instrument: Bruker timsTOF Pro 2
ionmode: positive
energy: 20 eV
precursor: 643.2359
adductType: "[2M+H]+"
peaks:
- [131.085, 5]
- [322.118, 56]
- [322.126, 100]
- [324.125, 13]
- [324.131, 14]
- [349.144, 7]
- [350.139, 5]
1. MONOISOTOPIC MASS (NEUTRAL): 321.1147
2. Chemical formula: C15H19N3O3S
3. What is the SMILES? C(C)Cc1nnc(NS(=O)(=O)c2cccc3c2CCCC3)o1
